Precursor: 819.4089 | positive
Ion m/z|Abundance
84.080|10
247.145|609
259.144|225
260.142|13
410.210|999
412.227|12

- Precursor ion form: [2M+H]+
- exact_mass_neutral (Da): 409.2002
- Candidate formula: C23H27N3O4
- Best-matching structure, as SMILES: COc1ccccc1NC(=O)CN1CCCCC1C(=O)Nc1ccc2c(c1)CCO2
- Compound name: N-(2,3-dihydro-1-benzofuran-5-yl)-1-{[(2-methoxyphenyl)carbamoyl]methyl}piperidine-2-carboxamide
- Instrument: Bruker timsTOF Pro 2
- Which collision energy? 40 eV
- Collision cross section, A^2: 273.8
